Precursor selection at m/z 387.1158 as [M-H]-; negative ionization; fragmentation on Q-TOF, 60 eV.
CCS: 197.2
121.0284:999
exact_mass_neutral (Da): 388.1235. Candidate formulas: C10H16F4N8O4 (0.0 ppm), C17H22ClF5O2 (+0.6 ppm), C20H18F2N2O4 (-1.0 ppm), C8H21F5N8S2 (-5.2 ppm), C13H21ClN8O2S (+8.8 ppm); 146 CHNOPSFCl formulas within 10 ppm. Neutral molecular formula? C20H18F2N2O4. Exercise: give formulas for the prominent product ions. 121.0284 C7H5O2-. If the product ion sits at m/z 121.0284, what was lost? C13H12F2N2O2. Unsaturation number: 12. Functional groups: amide; lactam; phenol; benzene ring; aryl fluoride. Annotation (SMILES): O=C(C1CC(=O)N(c2c(F)cccc2F)C1)N1CCOc2cc(O)ccc2C1. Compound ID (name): 1-(2,6-difluorophenyl)-4-(8-hydroxy-2,3,4,5-tetrahydro-1,4-benzoxazepine-4-carbonyl)pyrrolidin-2-one.
